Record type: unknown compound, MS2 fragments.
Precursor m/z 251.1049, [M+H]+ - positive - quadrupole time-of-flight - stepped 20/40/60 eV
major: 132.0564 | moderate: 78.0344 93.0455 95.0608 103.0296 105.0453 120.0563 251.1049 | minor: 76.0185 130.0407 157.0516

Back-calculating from [M+H]+, 251.1049 - 1.0073 yields a neutral mass of 250.0976 Da.
At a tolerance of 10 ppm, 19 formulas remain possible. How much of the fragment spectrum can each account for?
C10H11FN6O -0.9 ppm, 100%
C12H15ClN4 -3.6 ppm, 98%
C13H10N6 +3.7 ppm, 100%
C10H14N6S -9.8 ppm, 100%
Tie-break: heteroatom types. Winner C13H10N6 (+3.7 ppm, RDBE 12); runner-up C10H14N6S needs more element kinds.
Observed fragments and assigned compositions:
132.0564 C7H6N3+, loss of C6H5N3
120.0563 C6H6N3+, loss of C7H5N3
103.0296 C6H3N2+, loss of C7H8N4
93.0455 C5H5N2+, loss of C8H6N4
78.0344 C5H4N+, loss of C8H7N5
Confirmed: N#Cc1cccnc1NCc1nnc2ccccn12 (C13H10N6).
